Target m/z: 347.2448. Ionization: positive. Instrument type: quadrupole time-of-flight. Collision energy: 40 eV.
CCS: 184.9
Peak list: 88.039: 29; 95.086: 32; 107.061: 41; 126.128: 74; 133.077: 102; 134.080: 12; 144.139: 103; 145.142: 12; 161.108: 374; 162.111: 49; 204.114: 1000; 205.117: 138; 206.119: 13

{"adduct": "[M+H]+", "formula": "C19H30N4O2", "smiles": "CN(CC1CCCCC1O)C(=O)NC1CCCN(c2ccccn2)C1", "name": "3-[(2-hydroxycyclohexyl)methyl]-3-methyl-1-[1-(pyridin-2-yl)piperidin-3-yl]urea"}
